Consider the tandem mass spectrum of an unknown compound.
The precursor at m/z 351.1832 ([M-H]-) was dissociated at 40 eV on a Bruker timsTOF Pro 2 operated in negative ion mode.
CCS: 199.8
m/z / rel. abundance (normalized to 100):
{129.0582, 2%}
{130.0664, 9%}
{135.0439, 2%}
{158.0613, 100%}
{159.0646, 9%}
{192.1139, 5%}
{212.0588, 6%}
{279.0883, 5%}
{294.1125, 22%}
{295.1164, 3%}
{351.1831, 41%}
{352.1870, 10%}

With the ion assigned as [M-H]-, the free molecule has mass 351.1832 + 1.0073 = 352.1905.
10 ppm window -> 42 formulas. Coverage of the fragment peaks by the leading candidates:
C20H24N4O2 +1.6 ppm, 87%
C17H28ClF3N2 +3.3 ppm, 79%
C15H25ClN8 +4.0 ppm, 83%
best_formula=C20H24N4O2 ppm_error=+1.6 rdbe=11
Key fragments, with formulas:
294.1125 C16H14N4O2-, loss of C4H9
279.0883 C15H11N4O2-, loss of C5H12
192.1139 C10H14N3O-, loss of C10H9NO
158.0613 C10H8NO-, loss of C10H15N3O
130.0664 C9H8N-, loss of C11H15N3O2
Substructure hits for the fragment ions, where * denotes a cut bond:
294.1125 *Cc1cc(NC(=O)c2ccc(-c3ccco3)nc2C)n(C)n1
279.0883 *c1cc(NC(=O)c2ccc(-c3ccco3)nc2C)n(C)n1
192.1139 *C(=O)Nc1cc(CC(C)(C)C)nn1C
158.0613 *c1ccc(-c2ccco2)nc1C
These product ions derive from Cc1nc(-c2ccco2)ccc1C(=O)Nc1cc(CC(C)(C)C)nn1C, molecular formula C20H24N4O2.
